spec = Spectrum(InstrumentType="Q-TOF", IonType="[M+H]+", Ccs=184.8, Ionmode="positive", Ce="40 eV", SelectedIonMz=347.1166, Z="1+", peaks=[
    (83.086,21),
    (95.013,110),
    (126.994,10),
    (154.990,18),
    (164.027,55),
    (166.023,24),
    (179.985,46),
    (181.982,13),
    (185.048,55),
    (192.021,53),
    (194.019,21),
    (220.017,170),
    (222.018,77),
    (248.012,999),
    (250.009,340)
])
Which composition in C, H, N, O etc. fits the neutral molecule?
C18H19ClN2O3
Proposed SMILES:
O=C(Nc1ccc(Cl)c(C(=O)NC2CCCCC2)c1)c1ccco1
